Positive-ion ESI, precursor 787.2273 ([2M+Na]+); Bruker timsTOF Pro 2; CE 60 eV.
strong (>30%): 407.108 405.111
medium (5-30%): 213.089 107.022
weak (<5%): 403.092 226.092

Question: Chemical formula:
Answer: C20H19ClN4O2
Question: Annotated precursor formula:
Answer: C40H38Cl2N8NaO4+
Question: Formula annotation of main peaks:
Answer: 107.022 C3H4N2NaO+
Question: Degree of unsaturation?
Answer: 13
Question: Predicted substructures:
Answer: aniline nitrogen, urea, benzene ring, aryl chloride
Question: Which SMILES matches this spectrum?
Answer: O=C1NCCN1Cc1ccccc1NCc1ncc(-c2ccccc2Cl)o1
